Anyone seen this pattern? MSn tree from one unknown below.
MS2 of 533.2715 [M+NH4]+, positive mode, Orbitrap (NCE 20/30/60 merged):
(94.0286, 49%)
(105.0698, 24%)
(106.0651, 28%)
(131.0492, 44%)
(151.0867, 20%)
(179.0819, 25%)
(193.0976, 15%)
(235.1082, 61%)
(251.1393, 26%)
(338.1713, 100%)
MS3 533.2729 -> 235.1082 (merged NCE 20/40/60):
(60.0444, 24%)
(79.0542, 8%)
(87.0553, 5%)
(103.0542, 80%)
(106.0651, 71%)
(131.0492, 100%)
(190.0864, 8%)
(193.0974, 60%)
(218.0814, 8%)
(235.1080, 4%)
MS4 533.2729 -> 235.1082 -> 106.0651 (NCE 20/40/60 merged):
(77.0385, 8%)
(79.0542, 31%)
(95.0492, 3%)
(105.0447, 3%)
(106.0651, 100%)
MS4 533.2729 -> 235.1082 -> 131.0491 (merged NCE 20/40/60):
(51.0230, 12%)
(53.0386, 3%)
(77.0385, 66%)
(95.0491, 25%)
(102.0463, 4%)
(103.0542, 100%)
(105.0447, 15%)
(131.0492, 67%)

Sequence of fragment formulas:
C25H37N6O7+ -(C13H22N4O4)-> C12H15N2O3+ -(C5H7NO3)-> C7H8N+
C25H37N6O7+ -(C13H22N4O4)-> C12H15N2O3+ -(C3H8N2O2)-> C9H7O+
Neutral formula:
C25H33N5O7
Class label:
Organic acids and derivatives > Peptidomimetics > Hybrid peptides
What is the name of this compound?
Asterinin D
Structure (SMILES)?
CCC(NC(=O)CC(NC(=O)C(CO)NC(=O)C(CC)NC(=O)c1ccc[nH]1)c1ccccc1)C(=O)O
